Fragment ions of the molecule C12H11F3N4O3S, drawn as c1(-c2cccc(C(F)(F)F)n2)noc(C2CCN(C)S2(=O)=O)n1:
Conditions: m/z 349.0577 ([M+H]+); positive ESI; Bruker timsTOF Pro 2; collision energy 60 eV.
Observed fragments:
75.006: 5, 91.029: 32 "C5H3N2+", 118.041: 56 "C6H4N3+", 126.016: 44, 126.083: 3, 141.027: 34, 141.051: 9, 146.022: 100 "C6H3F3N+", 153.028: 4, 168.037: 70, 169.022: 26, 188.044: 17 "C7H5F3N3+", 190.061: 8, 222.047: 16 "C10H6F2N3O+", 242.053: 12 "C10H7F3N3O+", 242.070: 3
Collision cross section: 170.8
